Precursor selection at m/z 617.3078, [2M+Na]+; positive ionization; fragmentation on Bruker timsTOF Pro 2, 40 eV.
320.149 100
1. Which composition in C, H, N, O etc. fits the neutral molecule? C16H19N5O
2. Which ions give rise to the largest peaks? 320.149 C16H19N5NaO+
3. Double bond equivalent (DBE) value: 10
